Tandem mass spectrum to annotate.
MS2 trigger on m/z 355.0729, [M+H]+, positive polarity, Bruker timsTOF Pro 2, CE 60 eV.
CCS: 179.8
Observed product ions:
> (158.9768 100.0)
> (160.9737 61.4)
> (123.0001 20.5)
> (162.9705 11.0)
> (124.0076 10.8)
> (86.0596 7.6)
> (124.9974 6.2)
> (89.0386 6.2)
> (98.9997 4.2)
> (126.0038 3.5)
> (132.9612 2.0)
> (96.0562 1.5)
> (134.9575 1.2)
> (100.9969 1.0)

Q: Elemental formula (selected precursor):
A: C15H17Cl2N4O2+
Q: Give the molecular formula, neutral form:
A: C15H16Cl2N4O2
Q: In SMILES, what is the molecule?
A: O=C(Nc1ccnn1Cc1ccc(Cl)cc1Cl)C1CNCCO1
